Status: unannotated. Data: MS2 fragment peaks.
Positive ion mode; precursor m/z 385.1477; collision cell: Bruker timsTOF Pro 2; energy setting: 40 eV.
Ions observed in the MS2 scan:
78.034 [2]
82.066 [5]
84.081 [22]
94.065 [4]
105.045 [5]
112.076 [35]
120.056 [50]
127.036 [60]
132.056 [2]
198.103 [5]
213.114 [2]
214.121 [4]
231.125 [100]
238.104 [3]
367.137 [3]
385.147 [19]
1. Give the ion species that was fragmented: [M+H]+
2. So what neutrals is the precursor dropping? H2O (water) to 367.137
3. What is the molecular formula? C20H18F2N4O2
4. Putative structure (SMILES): O=C(Cc1cc(F)ccc1F)N1CCC(c2nc(-c3ccccn3)no2)CC1
